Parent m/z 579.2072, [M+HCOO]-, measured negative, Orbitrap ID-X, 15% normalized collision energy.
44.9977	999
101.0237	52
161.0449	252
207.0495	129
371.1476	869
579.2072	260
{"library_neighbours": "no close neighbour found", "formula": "C27H34O11", "precursor_ion": "C28H35O13-", "fragments": "371.1476 C21H23O6-, 161.0449 C6H9O5-, 101.0237 C4H5O3-, 44.9977 CHO2-", "rdbe": "11", "class": "Lignans, neolignans and related compounds / Lignan glycosides", "smiles": "COc1ccc(C2OCC3C(c4ccc(OC5OC(CO)C(O)C(O)C5O)c(OC)c4)OCC23)cc1OC", "name": "Phillyrin", "main_family": "Oleaceae"}
